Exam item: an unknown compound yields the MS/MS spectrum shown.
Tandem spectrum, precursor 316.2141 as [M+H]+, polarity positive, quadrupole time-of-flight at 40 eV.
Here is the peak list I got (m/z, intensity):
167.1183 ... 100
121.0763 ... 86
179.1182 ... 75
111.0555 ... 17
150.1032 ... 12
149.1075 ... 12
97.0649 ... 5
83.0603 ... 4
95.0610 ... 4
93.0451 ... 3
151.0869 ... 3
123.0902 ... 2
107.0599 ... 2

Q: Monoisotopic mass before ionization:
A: 315.2059
Q: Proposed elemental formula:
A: C17H25N5O
Q: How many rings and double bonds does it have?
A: 8
Q: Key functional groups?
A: secondary amine; imidazole
Q: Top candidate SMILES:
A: C(C)(NCC1CCCOC1c1nccn1C)c1nccnc1C
